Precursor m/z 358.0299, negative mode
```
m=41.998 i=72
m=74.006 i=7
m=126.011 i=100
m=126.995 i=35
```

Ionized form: [M+Cl]-. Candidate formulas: C13H14ClN5OS (-0.8 ppm), C10H12ClF2N5O3 (+2.6 ppm), C10H20ClF2NO2S2 (+4.0 ppm); 42 CHNOPSFCl formulas within 5 ppm. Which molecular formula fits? C13H14ClN5OS. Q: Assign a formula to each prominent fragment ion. 41.998 CNO-. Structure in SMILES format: Cc1nnc(N2CC(NC(=O)Nc3cccc(Cl)c3)C2)s1. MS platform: Orbitrap ID-X. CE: 60% (normalized).
